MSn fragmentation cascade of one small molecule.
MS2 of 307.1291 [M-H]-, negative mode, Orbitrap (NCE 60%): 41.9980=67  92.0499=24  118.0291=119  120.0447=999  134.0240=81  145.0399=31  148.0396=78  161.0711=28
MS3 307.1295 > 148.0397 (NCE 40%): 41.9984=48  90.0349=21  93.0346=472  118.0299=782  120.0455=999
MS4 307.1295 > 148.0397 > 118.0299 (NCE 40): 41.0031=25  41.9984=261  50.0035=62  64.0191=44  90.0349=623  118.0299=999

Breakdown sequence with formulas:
C15H19N2O5- -(C7H13NO3)-> C8H6NO2- -(CH2O)-> C7H4NO-
Identify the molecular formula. C15H20N2O5. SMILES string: COCCC(C)(O)CNC(=O)Cn1c(=O)oc2ccccc21.
